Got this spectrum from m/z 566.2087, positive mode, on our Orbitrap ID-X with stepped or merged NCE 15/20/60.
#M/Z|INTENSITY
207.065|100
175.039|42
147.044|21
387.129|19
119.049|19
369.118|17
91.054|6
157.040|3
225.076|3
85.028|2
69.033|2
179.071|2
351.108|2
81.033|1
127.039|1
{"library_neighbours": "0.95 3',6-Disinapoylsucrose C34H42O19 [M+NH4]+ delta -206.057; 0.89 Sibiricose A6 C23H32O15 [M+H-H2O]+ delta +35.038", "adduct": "[M+NH4]+", "formula": "C23H32O15", "fragments": "387.129 C17H23O10+; 369.118 C17H21O9+; 225.076 C11H13O5+; 207.065 C11H11O4+; 175.039 C10H7O3+; 147.044 C9H7O2+; 119.049 C8H7O+; 91.054 C7H7+", "smiles": "COc1cc(C=CC(=O)OCC2OC(OC3(CO)OC(CO)C(O)C3O)C(O)C(O)C2O)cc(OC)c1O", "name": "Sibiricose A1", "reported_from": "Polygala sibirica, Polygala arillata"}
